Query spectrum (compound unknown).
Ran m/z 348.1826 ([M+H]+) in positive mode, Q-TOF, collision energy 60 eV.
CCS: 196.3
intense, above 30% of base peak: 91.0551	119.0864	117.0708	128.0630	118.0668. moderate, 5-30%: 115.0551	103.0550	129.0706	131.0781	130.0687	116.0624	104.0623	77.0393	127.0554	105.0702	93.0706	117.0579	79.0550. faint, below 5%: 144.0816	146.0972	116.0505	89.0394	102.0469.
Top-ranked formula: C20H21N5O
Propose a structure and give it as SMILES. Cc1ccc(-c2nnn(CC(=O)NC3CC3c3ccccc3C)n2)cc1
